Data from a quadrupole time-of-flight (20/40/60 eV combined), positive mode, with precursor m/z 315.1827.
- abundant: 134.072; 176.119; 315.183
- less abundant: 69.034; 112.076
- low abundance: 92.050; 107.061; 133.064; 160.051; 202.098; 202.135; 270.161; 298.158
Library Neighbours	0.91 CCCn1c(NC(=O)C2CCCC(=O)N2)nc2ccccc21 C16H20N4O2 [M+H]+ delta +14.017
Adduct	[M+H]+
Candidate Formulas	C17H22N4O2 (+3.7 ppm), C9H27ClN8S (-4.4 ppm), C9H26N6O4S (+5.7 ppm), C10H19FN10O (+8.6 ppm); 26 CHNOPSFCl formulas within 10 ppm
Formula	C17H22N4O2
Precursor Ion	C17H23N4O2+
Smiles	CCCn1c(NC(=O)C2CC(C)CC(=O)N2)nc2ccccc21
